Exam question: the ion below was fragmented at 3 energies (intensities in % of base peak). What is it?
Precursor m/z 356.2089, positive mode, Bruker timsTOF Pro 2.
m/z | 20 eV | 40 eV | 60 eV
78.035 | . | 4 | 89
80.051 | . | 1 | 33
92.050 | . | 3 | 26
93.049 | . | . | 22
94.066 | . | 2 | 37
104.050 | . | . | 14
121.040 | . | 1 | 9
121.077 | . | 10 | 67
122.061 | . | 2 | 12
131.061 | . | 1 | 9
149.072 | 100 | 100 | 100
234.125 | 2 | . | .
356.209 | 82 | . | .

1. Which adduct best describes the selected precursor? [M+H]+
2. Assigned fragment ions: 149.072 C8H9N2O+; 122.061 C7H8NO+; 121.077 C7H9N2+; 104.050 C7H6N+; 92.050 C6H6N+; 80.051 C5H6N+; 78.035 C5H4N+
3. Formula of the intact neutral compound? C19H25N5O2
4. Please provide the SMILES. CCc1nnc(C23CCCC2CN(C(=O)c2cccnc2N(C)C)C3)o1
